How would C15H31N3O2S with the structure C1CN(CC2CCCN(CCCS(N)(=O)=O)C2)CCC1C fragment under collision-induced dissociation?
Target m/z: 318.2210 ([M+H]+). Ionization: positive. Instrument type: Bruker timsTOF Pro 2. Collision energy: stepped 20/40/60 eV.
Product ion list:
318.2212:1.00
112.1126:0.32
165.0701:0.29
219.1166:0.27
122.0279:0.21
138.1289:0.08
70.0644:0.03
136.0435:0.02
